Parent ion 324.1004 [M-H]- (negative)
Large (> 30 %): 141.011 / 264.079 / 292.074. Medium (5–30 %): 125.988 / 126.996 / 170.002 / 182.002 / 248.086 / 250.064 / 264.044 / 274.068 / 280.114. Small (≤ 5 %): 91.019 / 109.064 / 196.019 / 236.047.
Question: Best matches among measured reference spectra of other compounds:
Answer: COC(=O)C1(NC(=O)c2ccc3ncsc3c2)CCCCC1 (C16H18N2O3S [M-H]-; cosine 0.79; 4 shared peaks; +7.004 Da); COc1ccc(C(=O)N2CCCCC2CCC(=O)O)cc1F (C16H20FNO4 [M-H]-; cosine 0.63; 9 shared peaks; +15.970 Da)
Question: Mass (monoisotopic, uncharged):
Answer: 325.1081
Question: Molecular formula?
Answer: C16H20ClNO4
Question: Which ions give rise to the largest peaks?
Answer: 292.074 C15H15ClNO3-, 264.079 C14H15ClNO2-, 141.011 C7H6ClO-
Question: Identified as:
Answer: 3-[1-(4-chloro-3-methoxybenzoyl)piperidin-2-yl]propanoic acid
Question: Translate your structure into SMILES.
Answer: COc1cc(C(=O)N2CCCCC2CCC(=O)O)ccc1Cl
Question: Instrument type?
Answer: Bruker timsTOF Pro 2
Question: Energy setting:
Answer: 40 eV
Question: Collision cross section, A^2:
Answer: 185.2
